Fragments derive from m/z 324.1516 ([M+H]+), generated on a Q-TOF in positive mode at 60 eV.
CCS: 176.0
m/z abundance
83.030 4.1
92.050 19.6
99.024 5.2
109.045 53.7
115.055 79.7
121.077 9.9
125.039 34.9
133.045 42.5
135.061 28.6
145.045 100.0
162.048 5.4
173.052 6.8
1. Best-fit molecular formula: C19H18FN3O
2. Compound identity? N-(2-cyanoethyl)-2-(3-fluorophenyl)-N-[(pyridin-2-yl)methyl]cyclopropane-1-carboxamide
3. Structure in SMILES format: N#CCCN(Cc1ccccn1)C(=O)C1CC1c1cccc(F)c1
